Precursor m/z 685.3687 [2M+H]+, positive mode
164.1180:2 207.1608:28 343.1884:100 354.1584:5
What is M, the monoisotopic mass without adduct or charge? 342.1804
What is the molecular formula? C17H22N6O2
What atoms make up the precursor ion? C34H45N12O4+
Assign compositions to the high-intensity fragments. 343.1884 C17H23N6O2+; 207.1608 C11H19N4+
Hydrogen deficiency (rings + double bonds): 10
Which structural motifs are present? secondary amine, furan
Any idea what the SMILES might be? CC(C)c1nnc2n1CC(CNCc1nc(-c3ccco3)no1)CC2
Instrument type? Bruker timsTOF Pro 2
Which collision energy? stepped 20/40/60 eV
Collision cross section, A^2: 253.7
